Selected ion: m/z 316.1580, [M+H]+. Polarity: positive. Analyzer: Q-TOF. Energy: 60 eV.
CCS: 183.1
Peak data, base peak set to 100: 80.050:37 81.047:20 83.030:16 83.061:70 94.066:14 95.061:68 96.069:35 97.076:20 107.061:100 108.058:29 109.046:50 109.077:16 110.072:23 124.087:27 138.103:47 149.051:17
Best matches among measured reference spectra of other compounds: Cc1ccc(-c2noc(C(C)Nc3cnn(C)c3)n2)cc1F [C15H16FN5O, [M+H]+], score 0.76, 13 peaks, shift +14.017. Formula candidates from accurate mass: C13H19F2N5O2 (+0.1 ppm), C16H18FN5O (+3.8 ppm), C12H27Cl2N3O2 (+8.5 ppm); 32 CHNOPSFCl formulas within 10 ppm. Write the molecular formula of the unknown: C16H18FN5O. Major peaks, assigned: 124.087 C6H10N3+, 109.046 C7H6F+, 107.061 C6H7N2+, 97.076 C5H9N2+, 83.061 C4H7N2+. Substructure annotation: benzene ring; pyrazole; aryl fluoride. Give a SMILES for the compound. Cc1ccc(-c2noc(C(C)Nc3cnn(C)c3C)n2)cc1F. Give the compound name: N-{1-[3-(3-fluoro-4-methylphenyl)-1,2,4-oxadiazol-5-yl]ethyl}-1,5-dimethyl-1H-pyrazol-4-amine.
